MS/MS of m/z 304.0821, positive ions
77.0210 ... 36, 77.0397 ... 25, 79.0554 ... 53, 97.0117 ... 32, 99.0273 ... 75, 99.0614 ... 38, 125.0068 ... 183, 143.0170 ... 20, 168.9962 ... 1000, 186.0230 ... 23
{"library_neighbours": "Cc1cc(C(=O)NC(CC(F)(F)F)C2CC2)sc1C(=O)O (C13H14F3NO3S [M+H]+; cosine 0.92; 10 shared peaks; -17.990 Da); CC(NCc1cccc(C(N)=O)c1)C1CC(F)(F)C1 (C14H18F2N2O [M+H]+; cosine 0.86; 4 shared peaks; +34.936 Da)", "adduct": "[M+H]+", "candidate_formulas": "C8H19ClN3O5P (-0.9 ppm), C15H13NO6 (+1.8 ppm), C13H15F2NO3S (+2.5 ppm); 47 CHNOPSFCl formulas within 10 ppm", "formula": "C13H15F2NO3S", "fragments": "168.9962 C7H5O3S+, 99.0614 C6H8F+, 77.0210 C3H3F2+", "smiles": "C=CCC(C)(NC(=O)c1cc(C)c(C(=O)O)s1)C(F)F", "instrument": "Bruker timsTOF Pro 2", "collision_energy": "40 eV", "ccs": "164.6"}
